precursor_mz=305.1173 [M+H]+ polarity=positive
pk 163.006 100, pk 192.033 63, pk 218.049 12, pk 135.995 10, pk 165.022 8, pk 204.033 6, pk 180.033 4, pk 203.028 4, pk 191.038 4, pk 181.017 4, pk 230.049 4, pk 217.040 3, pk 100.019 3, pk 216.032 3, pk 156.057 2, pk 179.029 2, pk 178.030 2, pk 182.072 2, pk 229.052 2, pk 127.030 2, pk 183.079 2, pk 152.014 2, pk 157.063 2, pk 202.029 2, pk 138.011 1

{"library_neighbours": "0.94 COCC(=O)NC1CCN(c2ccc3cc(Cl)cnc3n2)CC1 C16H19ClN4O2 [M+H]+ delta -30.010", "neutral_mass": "304.1091", "formula": "C15H17ClN4O", "smiles": "CC(=O)NC1CCN(c2ccc3cc(Cl)cnc3n2)CC1", "instrument": "Bruker timsTOF Pro 2", "collision_energy": "60 eV", "ccs": "170.9"}
